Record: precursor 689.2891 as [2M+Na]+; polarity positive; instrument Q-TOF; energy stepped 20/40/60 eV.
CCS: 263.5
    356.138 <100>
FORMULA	C17H20FN3O3
FRAGMENTS	356.138 C17H20FN3NaO3+
